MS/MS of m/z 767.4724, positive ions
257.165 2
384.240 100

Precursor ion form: [2M+H]+
What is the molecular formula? C21H29N5O2
Which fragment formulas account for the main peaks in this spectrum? 384.240 C21H30N5O2+
Substructure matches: methoxy, tertiary amine, urea, benzene ring, piperidine, pyrrolidine, pyrazole
Structural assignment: COc1nn(C)cc1NC(=O)N1CCC2(CCN(Cc3ccccc3)CC2)C1
Name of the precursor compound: 8-benzyl-N-(3-methoxy-1-methyl-1H-pyrazol-4-yl)-2,8-diazaspiro[4.5]decane-2-carboxamide
Which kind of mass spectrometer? Bruker timsTOF Pro 2
Which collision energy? 40 eV
Collision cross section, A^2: 282.7
